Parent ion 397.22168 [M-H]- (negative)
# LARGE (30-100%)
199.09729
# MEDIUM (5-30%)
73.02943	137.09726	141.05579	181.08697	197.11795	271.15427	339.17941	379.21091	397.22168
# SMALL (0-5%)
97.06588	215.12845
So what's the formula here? C21H34O7. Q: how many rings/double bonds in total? 5. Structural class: Dicarboxylic acids and derivatives. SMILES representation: C1(C(C)C(=O)O)CCC(CC(CC)OC(=O)C(C)C2CCC(CC(C)=O)O2)O1. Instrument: Orbitrap ID-X. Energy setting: NCE 20.
